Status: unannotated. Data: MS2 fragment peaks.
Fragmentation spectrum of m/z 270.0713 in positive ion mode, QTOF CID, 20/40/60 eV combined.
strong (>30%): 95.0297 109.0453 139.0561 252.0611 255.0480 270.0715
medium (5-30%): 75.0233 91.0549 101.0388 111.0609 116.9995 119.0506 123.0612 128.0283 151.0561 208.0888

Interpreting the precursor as [M+H]+ gives M = 270.0713 - 1.0073, i.e. 269.0640 Da.
My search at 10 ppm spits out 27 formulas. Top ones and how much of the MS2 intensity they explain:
C11H9F6N +0.4 ppm, 59%
C5H11F4N3O5 +2.0 ppm, 61%
C11H12FN3O2S +2.2 ppm, 100%
C9H14F2NO4P +4.4 ppm, 78%
In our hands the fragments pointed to C11H12FN3O2S: +2.2 ppm, RDBE 7.
Can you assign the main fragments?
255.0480 C10H10FN3O2S+, loss of a methyl radical (CH3)
252.0611 C11H11FN3OS+, loss of water (H2O)
139.0561 C8H8FO+, loss of C3H5N3OS
109.0453 C7H6F+, loss of C4H7N3O2S; fluorobenzyl
95.0297 C6H4F+, loss of C5H9N3O2S
These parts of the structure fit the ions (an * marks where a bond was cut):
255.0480 *S(=O)c1nncn1CCOc1cccc(F)c1
139.0561 *CCOc1cccc(F)c1
95.0297 *c1cccc(F)c1
Compound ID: 4-[2-(3-fluorophenoxy)ethyl]-3-methanesulfinyl-4H-1,2,4-triazole; molecular formula C11H12FN3O2S; SMILES CS(=O)c1nncn1CCOc1cccc(F)c1
